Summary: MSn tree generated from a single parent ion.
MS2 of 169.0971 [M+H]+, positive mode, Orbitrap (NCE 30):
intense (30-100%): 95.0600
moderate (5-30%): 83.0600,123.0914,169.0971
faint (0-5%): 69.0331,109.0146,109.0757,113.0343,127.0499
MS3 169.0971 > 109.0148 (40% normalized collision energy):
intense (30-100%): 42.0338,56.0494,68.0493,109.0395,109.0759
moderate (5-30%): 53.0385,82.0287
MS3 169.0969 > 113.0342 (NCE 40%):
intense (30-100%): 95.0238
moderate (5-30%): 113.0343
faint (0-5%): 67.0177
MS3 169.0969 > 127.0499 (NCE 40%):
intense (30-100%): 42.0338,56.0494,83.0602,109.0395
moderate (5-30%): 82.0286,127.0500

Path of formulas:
C8H13N2O2+ -(C4H8)-> C4H5N2O2+
C8H13N2O2+ -(C3H6)-> C5H7N2O2+
{"formula": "C8H12N2O2", "smiles": "CC(Cc1cnn(C)c1)C(=O)O"}
